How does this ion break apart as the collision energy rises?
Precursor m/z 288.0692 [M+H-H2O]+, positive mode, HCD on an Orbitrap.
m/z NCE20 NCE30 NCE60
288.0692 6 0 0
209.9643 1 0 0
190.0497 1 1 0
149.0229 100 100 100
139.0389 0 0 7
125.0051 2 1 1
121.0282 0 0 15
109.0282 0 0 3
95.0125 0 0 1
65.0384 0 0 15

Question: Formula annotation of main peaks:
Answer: 149.0229 C8H5O3+, 121.0282 C7H5O2+, 65.0384 C5H5+
Question: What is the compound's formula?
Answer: C15H15NO4S
Question: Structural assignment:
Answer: Cc1ccsc1C(O)CNC(=O)c1ccc2c(c1)OCO2
